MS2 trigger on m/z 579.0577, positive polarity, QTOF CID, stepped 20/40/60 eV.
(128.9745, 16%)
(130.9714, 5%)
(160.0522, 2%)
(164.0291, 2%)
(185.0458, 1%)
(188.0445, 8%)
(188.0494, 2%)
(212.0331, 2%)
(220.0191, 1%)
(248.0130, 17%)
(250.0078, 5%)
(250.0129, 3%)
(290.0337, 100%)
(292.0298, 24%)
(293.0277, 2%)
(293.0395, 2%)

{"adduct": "[2M+H]+", "neutral_mass": "289.0254", "formula": "C13H8ClN3O3", "smiles": "O=C(Nc1cccc(-c2nnco2)c1)c1ccc(Cl)o1"}
